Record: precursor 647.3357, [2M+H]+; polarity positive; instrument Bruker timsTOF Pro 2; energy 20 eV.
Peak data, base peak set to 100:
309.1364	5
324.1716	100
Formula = C19H21N3O2
